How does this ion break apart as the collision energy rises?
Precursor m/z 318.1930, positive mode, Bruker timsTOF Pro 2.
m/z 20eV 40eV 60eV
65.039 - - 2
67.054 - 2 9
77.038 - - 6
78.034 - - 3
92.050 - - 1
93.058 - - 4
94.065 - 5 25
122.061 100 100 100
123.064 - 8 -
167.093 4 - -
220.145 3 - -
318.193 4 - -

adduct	[M+H]+
formula	C16H23N5O2
smiles	C(c1noc(CC)n1)N1CCN(C(=O)c2ccc(C)n2C)CC1
